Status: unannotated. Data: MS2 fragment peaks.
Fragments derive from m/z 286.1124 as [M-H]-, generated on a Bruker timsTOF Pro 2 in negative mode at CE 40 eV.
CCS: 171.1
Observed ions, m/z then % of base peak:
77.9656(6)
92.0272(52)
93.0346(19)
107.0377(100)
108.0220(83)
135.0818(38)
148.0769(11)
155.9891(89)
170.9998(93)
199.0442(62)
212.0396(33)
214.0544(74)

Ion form [M-H]-; neutral M computed as 286.1124 + 1.0073 = 287.1197.
Formula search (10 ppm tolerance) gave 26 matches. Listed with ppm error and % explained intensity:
C13H21NO4S +1.9 ppm, 100%
C8H22ClN5O2S +4.9 ppm, 97%
C7H22N5O3PS +5.5 ppm, 97%
Final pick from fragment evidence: C13H21NO4S, at +1.9 ppm, RDBE 4.
Which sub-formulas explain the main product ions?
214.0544 C9H12NO3S-, loss of C4H8O
212.0396 C9H10NO3S-, loss of C4H10O
199.0442 C9H11O3S-, loss of C4H9NO
170.9998 C6H5NO3S-, loss of C7H15O
155.9891 C6H4O3S-, loss of C7H16NO
135.0818 C9H11O-, loss of C4H9NO3S
93.0346 C6H5O-, loss of C7H15NO3S
92.0272 C6H4O-, loss of C7H16NO3S
77.9656 NO2S-, loss of C13H20O2
What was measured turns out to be CCCOc1ccc(S(=O)(=O)NC(CC)CO)cc1, i.e. C13H21NO4S.
